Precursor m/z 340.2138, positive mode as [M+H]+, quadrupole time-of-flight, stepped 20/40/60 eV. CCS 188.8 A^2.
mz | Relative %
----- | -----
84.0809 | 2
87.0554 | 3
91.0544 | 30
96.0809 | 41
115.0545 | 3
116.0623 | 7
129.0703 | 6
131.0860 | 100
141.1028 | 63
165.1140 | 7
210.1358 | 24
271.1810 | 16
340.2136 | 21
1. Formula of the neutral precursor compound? C19H25N5O
2. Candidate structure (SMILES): O=C(CN1CCCC1Cn1cncn1)NC1CCCc2ccccc21
